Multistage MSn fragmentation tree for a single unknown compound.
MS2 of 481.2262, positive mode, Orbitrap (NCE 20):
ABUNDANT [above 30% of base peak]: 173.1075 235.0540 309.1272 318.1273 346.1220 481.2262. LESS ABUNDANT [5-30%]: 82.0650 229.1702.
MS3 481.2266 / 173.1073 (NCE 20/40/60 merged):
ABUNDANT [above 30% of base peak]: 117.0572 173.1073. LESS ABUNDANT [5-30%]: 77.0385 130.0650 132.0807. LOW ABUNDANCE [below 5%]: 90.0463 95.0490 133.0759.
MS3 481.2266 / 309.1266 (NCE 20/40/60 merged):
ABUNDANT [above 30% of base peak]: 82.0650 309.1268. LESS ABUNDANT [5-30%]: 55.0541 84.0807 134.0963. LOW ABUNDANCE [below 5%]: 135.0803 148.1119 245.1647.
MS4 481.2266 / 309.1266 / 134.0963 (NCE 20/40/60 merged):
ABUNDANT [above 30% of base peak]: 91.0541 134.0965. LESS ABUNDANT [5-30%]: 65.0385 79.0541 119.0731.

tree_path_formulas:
C26H33N4O3S+, minus C15H20N2O3S gives C11H13N2+
C26H33N4O3S+, minus C11H12N2 gives C15H21N2O3S+, minus C6H9NO3S gives C9H12N+
{"adduct": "[M+H]+", "formula": "C26H32N4O3S", "smiles": "Cc1cc(C)c(NC(=O)C2CCN(S(=O)(=O)c3c(C)nn(-c4ccccc4)c3C)CC2)c(C)c1", "name": "1-[(3,5-DIMETHYL-1-PHENYL-1H-PYRAZOL-4-YL)SULFONYL]-N-(2,4,6-TRIMETHYLPHENYL)PIPERIDINE-4-CARBOXAMIDE"}
